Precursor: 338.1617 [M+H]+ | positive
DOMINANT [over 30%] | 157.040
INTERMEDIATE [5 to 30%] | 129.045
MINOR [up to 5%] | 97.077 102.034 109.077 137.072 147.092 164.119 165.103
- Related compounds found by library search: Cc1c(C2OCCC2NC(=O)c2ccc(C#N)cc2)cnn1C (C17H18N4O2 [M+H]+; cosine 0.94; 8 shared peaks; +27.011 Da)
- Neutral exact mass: 337.1539
- Write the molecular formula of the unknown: C18H19N5O2
- What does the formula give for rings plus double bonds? 12
- Molecular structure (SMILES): n1(C)cc(C2OCCC2NC(=O)c2ccc3nccnc3c2)c(C)n1
- MS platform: Bruker timsTOF Pro 2
- CE: 40 eV
- Collision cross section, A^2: 186.4
